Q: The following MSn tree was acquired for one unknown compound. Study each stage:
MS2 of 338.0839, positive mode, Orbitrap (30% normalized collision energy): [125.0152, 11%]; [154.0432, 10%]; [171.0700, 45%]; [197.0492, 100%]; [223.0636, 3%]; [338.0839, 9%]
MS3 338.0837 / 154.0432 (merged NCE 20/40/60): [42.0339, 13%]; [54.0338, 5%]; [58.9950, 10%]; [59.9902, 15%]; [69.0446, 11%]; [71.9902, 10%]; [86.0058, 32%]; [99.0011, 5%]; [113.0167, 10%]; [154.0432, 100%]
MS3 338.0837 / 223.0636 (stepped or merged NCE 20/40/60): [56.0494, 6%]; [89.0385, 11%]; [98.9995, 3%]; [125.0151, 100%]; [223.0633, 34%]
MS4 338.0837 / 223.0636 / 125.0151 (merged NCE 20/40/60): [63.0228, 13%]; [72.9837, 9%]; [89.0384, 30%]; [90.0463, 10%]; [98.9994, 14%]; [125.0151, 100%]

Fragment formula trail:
C14H17ClN5OS+, minus C8H9ClN2O gives C6H8N3S+
C14H17ClN5OS+, minus C3H5N3S gives C11H12ClN2O+, minus C4H6N2O gives C7H6Cl+
ADDUCT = [M+H]+
FORMULA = C14H16ClN5OS
SMILES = Cc1nnc(N2CC(NC(=O)NCc3ccc(Cl)cc3)C2)s1
